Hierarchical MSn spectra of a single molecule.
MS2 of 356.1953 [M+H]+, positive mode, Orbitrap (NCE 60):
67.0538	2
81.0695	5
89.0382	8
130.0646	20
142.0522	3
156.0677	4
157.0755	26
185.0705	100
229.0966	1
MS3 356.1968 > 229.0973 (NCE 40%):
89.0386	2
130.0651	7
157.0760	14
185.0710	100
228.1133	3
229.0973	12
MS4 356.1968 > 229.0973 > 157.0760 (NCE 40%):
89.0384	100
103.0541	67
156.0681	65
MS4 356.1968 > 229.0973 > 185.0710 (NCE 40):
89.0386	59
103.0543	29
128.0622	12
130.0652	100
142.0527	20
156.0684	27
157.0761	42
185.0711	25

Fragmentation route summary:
C20H26N3O3+ -(C7H13NO)-> C13H13N2O2+ -(C3H4O2)-> C10H9N2+
C20H26N3O3+ -(C7H13NO)-> C13H13N2O2+ -(C2H4O)-> C11H9N2O+
{"formula": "C20H25N3O3", "smiles": "Cc1cc(C(=O)N2CCOC3(CCOCC3)CC2)ccc1-n1cccn1"}
